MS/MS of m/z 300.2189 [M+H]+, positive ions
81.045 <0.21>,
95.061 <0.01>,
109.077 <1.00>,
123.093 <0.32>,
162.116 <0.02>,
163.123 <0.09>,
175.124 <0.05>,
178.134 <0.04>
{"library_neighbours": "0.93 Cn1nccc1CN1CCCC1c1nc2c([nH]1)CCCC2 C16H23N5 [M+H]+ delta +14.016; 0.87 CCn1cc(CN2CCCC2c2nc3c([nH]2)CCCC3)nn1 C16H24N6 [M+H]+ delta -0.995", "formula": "C17H25N5", "fragments": "175.124 C11H15N2+; 163.123 C10H15N2+; 123.093 C7H11N2+; 109.077 C6H9N2+; 81.045 C4H5N2+", "rdbe": "8", "smiles": "[nH]1c(C2CCCN2Cc2ccnn2CC)nc2c1CCCC2", "name": "2-{1-[(1-ethyl-1H-pyrazol-5-yl)methyl]pyrrolidin-2-yl}-4,5,6,7-tetrahydro-1H-1,3-benzodiazole", "instrument": "Bruker timsTOF Pro 2", "collision_energy": "40 eV", "ccs": "168.4"}
